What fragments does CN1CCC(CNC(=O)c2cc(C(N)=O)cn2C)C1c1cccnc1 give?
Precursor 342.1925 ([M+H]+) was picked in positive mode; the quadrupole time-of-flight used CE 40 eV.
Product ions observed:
m/z 96.0819 I 16 = C6H10N+
m/z 108.0454 I 9 = C6H6NO+
m/z 118.0663 I 6 = C8H8N+
m/z 119.0737 I 10 = C8H9N+
m/z 120.0818 I 26 = C8H10N+
m/z 130.0664 I 11 = C9H8N+
m/z 132.0818 I 20 = C9H10N+
m/z 136.0403 I 56 = C7H6NO2+
m/z 144.0816 I 9 = C10H10N+
m/z 151.0511 I 100 = C7H7N2O2+
m/z 161.1084 I 79 = C10H13N2+
m/z 163.0512 I 16 = C8H7N2O2+
m/z 163.1237 I 6 = C10H15N2+
m/z 173.1083 I 8 = C11H13N2+
m/z 218.1298 I 8 = C12H16N3O+
m/z 325.1678 I 5 = C18H21N4O2+
Ion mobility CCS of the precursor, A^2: 187.6
